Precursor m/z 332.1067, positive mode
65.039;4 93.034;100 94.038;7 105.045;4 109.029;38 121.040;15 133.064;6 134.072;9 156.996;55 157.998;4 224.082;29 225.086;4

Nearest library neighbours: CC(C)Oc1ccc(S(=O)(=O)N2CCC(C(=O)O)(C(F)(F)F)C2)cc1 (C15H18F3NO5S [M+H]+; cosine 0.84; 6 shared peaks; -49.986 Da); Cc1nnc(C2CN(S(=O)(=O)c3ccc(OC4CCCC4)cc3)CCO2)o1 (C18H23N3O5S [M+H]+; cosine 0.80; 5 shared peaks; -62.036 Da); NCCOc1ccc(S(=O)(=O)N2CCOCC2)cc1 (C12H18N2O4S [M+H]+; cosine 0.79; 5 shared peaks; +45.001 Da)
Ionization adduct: [M+H]+
Neutral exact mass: 331.0991
Candidate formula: C16H17N3O3S
What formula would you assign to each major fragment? 156.996 C6H5O3S+, 134.072 C7H8N3+, 93.034 C6H5O+
Write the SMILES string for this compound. Cc1cc(C#N)cc(NS(=O)(=O)c2ccc(OC(C)C)cc2)n1
So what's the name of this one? N-(4-cyano-6-methylpyridin-2-yl)-4-(propan-2-yloxy)benzene-1-sulfonamide
Which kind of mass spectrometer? Bruker timsTOF Pro 2
Energy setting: 40 eV
Collision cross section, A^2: 184.7
